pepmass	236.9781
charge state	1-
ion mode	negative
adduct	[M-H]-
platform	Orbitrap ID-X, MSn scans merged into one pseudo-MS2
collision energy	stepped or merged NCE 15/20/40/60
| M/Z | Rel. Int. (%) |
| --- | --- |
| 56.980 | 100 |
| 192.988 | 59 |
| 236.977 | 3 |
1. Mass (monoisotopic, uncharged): 237.9855
2. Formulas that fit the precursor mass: C10H7O3PS (+0.1 ppm), C11H7ClO2S (-0.6 ppm), C9H3FN2O3S (+2.2 ppm), C7H5F2O5P (+4.7 ppm); 13 CHNOPSFCl formulas within 5 ppm
3. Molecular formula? C11H7ClO2S
4. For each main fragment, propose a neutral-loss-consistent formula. 192.988 C10H6ClS-
5. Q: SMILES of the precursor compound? O=C(O)c1ccc(-c2ccc(Cl)cc2)s1
